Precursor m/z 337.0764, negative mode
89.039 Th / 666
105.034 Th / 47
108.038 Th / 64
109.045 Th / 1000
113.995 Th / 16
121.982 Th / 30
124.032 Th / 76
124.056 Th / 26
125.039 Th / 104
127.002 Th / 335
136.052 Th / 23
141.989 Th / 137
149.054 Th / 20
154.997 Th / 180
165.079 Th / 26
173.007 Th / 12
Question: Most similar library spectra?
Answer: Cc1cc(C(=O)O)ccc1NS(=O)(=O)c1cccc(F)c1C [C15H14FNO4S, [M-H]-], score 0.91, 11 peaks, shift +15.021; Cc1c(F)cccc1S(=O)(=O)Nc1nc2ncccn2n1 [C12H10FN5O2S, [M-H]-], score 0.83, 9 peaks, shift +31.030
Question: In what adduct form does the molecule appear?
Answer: [M-H]-
Question: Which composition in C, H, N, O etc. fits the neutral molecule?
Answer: C14H15FN4O3S
Question: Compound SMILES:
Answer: Cc1c(F)cccc1S(=O)(=O)Nc1cc2n(n1)CCN(C)C2=O
Question: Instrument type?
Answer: Bruker timsTOF Pro 2
Question: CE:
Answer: 60 eV
Question: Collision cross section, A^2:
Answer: 242.9
